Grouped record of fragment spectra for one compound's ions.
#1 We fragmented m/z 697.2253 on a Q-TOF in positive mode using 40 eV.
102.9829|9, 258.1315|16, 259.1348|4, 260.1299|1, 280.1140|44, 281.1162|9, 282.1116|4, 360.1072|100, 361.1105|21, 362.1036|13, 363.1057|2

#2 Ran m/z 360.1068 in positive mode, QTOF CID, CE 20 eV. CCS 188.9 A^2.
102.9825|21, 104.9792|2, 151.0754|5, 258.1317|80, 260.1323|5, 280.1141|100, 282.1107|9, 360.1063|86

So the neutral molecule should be 337.1180 from 697.2253 as [2M+Na]+; 337.1176 from 360.1068 as [M+Na]+.
Neutral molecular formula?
C17H23NO2S2
Top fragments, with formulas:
from the [2M+Na]+ precursor, 360.1072 C17H23NNaO2S2+; 280.1140 C16H19NNaS+; 258.1315 C16H20NS+; 102.9829 CH4NaO2S+
Report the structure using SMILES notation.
CC(C)Cc1ccc(-c2csc(C(C)(C)S(C)(=O)=O)n2)cc1
